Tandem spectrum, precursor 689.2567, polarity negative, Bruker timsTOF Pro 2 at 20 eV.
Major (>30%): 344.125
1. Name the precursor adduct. [2M-H]-
2. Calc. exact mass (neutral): 345.1325
3. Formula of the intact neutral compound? C17H19N3O5
4. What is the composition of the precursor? C34H37N6O10-
5. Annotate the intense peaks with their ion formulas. 344.125 C17H18N3O5-
